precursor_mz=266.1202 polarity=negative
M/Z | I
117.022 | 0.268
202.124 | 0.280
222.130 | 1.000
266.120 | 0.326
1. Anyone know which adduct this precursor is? [M-H]-
2. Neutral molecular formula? C14H18FNO3
3. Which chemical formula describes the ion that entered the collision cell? C14H17FNO3-
4. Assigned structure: CCC(C)(CC)NC(=O)c1ccc(C(=O)O)cc1F
5. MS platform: Bruker timsTOF Pro 2
6. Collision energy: 20 eV
7. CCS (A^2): 170.9
